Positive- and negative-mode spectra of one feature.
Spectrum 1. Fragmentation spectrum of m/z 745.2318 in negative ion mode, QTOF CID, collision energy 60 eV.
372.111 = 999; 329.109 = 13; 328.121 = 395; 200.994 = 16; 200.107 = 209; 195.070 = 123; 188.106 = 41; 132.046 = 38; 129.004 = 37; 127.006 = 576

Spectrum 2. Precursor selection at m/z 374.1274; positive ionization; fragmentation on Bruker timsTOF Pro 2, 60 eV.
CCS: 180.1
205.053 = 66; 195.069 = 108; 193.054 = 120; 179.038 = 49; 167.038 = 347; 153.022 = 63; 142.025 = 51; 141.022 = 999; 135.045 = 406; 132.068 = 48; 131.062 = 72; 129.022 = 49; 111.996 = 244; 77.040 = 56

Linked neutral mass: 373.1195 from 745.2318 as [2M-H]-, 373.1201 from 374.1274 as [M+H]+
formula: C19H20ClN3O3
fragments: from the [M+H]+ precursor, 193.054 C10H10ClN2+; 167.038 C8H8ClN2+; 141.022 C6H6ClN2+; 135.045 C8H7O2+; 111.996 C5H3ClN+
smiles: O=C(O)c1cccc(CNC(=O)C2CCN(c3ccc(Cl)cn3)CC2)c1
